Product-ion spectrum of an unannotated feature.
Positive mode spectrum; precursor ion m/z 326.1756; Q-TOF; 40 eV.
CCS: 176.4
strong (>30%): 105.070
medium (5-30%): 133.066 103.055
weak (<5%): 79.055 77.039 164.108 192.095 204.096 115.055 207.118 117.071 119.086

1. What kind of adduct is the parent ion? [M+H]+
2. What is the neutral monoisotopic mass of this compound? 325.1678
3. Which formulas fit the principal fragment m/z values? 133.066 C9H9O+; 105.070 C8H9+; 103.055 C8H7+
4. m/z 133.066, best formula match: C9H9O+
5. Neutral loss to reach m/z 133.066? C11H15NO2
6. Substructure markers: 77.039 = phenyl
7. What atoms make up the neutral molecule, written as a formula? C20H23NO3
8. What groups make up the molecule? amide, alcohol, benzene ring
9. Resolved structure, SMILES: Cc1ccc(CN(CCO)C(=O)C2OCCc3ccccc32)cc1
